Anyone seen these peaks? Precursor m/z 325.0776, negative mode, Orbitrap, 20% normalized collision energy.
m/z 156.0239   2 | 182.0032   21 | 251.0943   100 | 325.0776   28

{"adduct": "[M-H]-", "formula": "C16H14N4O2S", "fragments": "182.0032 C6H4N3O2S-", "smiles": "c12ccccc1ccc(NC(=O)CSc1nc(=O)c(C)n[nH]1)c2"}
